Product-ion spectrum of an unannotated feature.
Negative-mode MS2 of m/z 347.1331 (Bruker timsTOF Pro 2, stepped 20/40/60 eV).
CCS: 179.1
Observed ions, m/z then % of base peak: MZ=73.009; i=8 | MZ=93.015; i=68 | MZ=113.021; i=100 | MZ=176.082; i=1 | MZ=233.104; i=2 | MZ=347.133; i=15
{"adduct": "[M-H]-", "formula": "C17H18F2N4O2", "smiles": "CN1C(=O)CCC(NC(=O)c2c(F)cccc2F)C1c1ccnn1C", "name": "rac-2,6-difluoro-N-[(2R,3R)-1-methyl-2-(1-methyl-1H-pyrazol-5-yl)-6-oxopiperidin-3-yl]benzamide"}
